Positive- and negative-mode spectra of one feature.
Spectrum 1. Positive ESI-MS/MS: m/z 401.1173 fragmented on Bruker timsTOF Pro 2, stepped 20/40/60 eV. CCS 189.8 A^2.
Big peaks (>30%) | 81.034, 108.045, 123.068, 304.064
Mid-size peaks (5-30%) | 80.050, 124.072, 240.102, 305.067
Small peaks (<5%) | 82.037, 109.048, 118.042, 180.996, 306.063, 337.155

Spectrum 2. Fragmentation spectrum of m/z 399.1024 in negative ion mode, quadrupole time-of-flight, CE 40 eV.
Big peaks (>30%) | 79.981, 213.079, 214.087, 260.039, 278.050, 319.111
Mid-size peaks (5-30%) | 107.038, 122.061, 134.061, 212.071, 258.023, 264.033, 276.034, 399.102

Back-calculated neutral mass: 400.1100 from 401.1173 as [M+H]+; 400.1097 from 399.1024 as [M-H]-.
Formula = C20H20N2O5S
Fragments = from the [M+H]+ precursor, 304.064 C15H14NO4S+; 123.068 C7H9NO+; 108.045 C6H6NO+; 81.034 C5H5O+; 80.050 C5H6N+
Smiles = COc1ccccc1NS(=O)(=O)c1cc(C(=O)NCc2ccco2)ccc1C
